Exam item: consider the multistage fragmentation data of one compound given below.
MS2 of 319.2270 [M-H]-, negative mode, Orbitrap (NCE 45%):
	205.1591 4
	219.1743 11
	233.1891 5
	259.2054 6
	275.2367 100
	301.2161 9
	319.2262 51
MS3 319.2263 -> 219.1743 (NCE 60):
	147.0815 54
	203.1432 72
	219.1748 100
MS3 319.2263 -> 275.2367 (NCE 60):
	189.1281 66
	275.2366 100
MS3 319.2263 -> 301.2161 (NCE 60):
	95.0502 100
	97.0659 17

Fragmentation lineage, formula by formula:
C20H31O3- -(C5H8O2)-> C15H23O-
C20H31O3- -(CO2)-> C19H31O-
C20H31O3- -(H2O)-> C20H29O2-
Identify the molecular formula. C20H32O3
What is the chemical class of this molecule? Diterpenoids
Elucidated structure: CC1=C(CCC(C)CC(=O)O)C2(C)CCCC(C)(C)C2CC1=O
